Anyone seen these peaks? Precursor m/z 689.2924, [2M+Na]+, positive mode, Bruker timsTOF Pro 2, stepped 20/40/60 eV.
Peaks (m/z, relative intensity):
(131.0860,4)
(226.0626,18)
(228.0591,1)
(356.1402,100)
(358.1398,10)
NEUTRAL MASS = 333.1511
FORMULA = C17H23N3O2S
RDBE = 8
SMILES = Cc1ccc2c(c1)CCC2NS(=O)(=O)c1cnn(CC(C)C)c1
